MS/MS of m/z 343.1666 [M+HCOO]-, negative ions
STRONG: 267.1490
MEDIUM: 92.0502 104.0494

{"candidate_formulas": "C18H22N2O2 (+0.9 ppm), C15H23FN2O3 (-2.9 ppm), C12H24F2N2O4 (-6.8 ppm), C11H27FN4S2 (+7.6 ppm); 25 CHNOPSFCl formulas within 10 ppm", "formula": "C18H22N2O2", "smiles": "CC(C)Nc1cccc(C(=O)NC(CO)c2ccccc2)c1", "instrument": "Bruker timsTOF Pro 2", "collision_energy": "40 eV", "ccs": "186.6"}
